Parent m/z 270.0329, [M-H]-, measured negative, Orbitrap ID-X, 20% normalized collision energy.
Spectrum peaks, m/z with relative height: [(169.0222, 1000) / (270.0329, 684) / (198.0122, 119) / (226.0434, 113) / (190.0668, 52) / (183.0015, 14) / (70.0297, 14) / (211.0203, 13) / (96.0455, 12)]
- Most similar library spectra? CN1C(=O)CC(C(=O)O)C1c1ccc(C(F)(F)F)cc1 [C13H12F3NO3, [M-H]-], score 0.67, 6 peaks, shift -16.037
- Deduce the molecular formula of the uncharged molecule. C12H11ClFNO3
- Neutral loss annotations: CO2 (carbon dioxide) to 226.0434
- Double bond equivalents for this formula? 7
- Tentative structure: CN1C(=O)CC(C(=O)O)C1c1ccc(Cl)c(F)c1
- Name: 2-(4-chloro-3-fluorophenyl)-1-methyl-5-oxopyrrolidine-3-carboxylic acid
